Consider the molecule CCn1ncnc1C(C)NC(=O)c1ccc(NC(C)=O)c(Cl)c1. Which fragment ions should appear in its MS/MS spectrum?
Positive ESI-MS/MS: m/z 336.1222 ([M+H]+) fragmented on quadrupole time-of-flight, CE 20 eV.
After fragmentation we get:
[[124.0876,8]  [154.0061,11]  [196.0169,100]  [336.1228,28]]
